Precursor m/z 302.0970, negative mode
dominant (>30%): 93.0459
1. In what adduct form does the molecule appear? [M-H]-
2. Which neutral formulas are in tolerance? C15H17N3O2S (+0.4 ppm), C12H21ClF3NS (+2.5 ppm), C9H20Cl2FN5O (+4.6 ppm), C13H16F3N3S (+8.5 ppm); 45 CHNOPSFCl formulas within 10 ppm
3. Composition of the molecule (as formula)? C15H17N3O2S
4. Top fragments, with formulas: 93.0459 C5H5N2-
5. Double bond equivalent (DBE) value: 9
6. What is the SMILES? CCc1ccsc1C(=O)NCCC(=O)Nc1ccncc1
7. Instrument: Bruker timsTOF Pro 2
8. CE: 60 eV
9. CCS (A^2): 172.2
